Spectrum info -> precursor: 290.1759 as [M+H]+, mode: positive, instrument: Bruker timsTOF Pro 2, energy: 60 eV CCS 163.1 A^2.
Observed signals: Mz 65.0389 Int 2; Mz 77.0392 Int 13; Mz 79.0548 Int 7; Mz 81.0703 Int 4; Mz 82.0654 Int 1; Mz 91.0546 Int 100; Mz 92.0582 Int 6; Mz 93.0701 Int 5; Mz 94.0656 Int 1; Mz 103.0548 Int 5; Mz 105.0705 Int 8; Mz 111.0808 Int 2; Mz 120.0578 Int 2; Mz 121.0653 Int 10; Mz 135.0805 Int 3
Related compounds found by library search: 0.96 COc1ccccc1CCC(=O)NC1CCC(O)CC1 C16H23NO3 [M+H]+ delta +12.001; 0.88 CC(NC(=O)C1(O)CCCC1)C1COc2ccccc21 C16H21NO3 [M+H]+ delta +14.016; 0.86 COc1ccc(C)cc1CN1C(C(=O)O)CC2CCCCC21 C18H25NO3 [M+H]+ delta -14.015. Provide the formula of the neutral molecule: C17H23NO3. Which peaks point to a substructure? 91.0546 = benzyl/tropylium, 77.0392 = phenyl. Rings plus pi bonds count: 7. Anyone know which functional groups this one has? amide; methoxy; benzene ring. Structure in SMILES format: C12(CCOCC1)CC2NC(=O)CCc1ccccc1OC.
